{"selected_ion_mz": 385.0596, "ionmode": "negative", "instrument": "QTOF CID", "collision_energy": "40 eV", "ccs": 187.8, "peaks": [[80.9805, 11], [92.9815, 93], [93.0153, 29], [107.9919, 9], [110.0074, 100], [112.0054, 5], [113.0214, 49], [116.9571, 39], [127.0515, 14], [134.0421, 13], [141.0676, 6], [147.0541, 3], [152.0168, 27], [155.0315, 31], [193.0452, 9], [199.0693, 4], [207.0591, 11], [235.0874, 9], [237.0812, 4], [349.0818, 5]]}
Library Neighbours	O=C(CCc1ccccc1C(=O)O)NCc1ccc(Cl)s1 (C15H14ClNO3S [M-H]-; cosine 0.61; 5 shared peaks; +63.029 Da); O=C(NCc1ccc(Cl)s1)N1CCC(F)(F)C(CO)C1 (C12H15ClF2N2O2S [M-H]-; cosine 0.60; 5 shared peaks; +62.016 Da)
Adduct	[M-H]-
Neutral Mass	386.0667
Formula	C17H17ClF2N2O2S
Precursor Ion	C17H16ClF2N2O2S-
Fragments	116.9571 C4H2ClS-; 113.0214 C6H3F2-; 110.0074 C5H4NS-
Smiles	O=C(CN1CCOC(c2ccc(F)cc2F)C1)NCc1ccc(Cl)s1
Name	N-[(5-chlorothiophen-2-yl)methyl]-2-[2-(2,4-difluorophenyl)morpholin-4-yl]acetamide
